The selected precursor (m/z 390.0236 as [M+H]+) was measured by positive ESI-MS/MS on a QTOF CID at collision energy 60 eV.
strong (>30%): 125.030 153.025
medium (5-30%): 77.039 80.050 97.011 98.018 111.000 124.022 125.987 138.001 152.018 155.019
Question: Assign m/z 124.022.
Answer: C6H6NS+
Question: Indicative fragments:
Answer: 77.039 = phenyl
Question: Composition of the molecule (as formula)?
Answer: C15H16ClNO5S2
Question: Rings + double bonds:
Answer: 8
Question: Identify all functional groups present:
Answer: ester, methoxy, sulfonamide, benzene ring, thiophene, aryl chloride
Question: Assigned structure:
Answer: c1(S(=O)(=O)Nc2sc(C)c(C)c2C(=O)OC)ccc(OC)c(Cl)c1
Question: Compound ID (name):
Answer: methyl 2-(3-chloro-4-methoxybenzenesulfonamido)-4,5-dimethylthiophene-3-carboxylate
